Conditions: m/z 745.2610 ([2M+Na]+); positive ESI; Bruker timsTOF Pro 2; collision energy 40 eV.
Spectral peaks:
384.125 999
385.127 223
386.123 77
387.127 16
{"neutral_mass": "361.1348", "formula": "C19H23NO4S", "fragments": "384.125 C19H23NNaO4S+"}
